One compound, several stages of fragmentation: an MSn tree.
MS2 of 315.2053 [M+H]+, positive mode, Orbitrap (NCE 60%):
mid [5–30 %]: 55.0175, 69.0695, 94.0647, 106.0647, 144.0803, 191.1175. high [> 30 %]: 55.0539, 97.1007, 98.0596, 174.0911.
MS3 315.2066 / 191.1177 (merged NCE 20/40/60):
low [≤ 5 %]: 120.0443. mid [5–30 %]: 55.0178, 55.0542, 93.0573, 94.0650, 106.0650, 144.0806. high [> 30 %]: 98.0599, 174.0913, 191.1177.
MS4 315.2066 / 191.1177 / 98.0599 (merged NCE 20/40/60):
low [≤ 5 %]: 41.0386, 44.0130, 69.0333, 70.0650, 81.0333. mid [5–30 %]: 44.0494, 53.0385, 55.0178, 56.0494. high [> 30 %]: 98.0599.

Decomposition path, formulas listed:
C19H27N2O2+, minus C8H12O gives C11H15N2O+, minus C6H7N gives C5H8NO+
Question: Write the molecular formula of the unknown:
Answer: C19H26N2O2
Question: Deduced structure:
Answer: O=C(CC1CCCCC1)NCC1CC(=O)N(c2ccccc2)C1
